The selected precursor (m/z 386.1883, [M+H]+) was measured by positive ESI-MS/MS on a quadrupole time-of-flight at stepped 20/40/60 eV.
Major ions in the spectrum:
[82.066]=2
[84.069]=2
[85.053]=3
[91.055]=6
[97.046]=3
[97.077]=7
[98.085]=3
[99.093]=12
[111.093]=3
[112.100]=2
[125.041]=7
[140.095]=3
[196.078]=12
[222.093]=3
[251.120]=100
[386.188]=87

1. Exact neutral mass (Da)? 385.1802
2. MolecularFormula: C21H24FN3O3
3. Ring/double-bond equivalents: 11
4. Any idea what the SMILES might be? O(CC(=O)N1CCN(CC(=O)NCc2ccccc2)CC1)c1ccccc1F
